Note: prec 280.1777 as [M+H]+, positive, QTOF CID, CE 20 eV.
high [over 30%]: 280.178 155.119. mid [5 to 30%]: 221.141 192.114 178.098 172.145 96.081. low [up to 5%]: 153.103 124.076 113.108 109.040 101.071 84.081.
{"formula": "C13H21N5O2", "smiles": "CNC(=O)CN1CCC(NC(=O)c2c[nH]c(C)n2)CC1"}
